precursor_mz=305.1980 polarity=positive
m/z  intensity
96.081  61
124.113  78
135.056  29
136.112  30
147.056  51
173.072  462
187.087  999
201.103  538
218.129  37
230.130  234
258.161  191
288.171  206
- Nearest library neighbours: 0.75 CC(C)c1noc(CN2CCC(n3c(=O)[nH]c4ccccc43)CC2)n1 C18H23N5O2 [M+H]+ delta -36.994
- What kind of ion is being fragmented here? [M+H]+
- Candidate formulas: C9H24N10S (+0.4 ppm), C13H25FN4O3 (-1.1 ppm), C16H24N4O2 (+2.6 ppm), C14H29N2O3P (-2.8 ppm), C15H28O6 (+7.0 ppm); 12 CHNOPSFCl formulas within 10 ppm
- Elemental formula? C16H24N4O2
- What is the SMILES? CC(O)(CN)CN1CCC(n2c(=O)[nH]c3ccccc32)CC1
- MS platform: Bruker timsTOF Pro 2
- Collision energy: 40 eV
- Collision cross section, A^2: 173.1
